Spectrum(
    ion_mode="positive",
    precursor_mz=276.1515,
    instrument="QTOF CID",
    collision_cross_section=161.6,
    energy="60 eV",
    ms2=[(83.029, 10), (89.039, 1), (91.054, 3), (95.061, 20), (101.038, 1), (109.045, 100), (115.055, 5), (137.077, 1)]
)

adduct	[M+H]+
neutral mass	275.1434
precursor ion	C15H19FN3O+
formula	C15H18FN3O
rdbe	8
smiles	c1cn(C)c(CNC(=O)C(C)(C)c2ccccc2F)n1
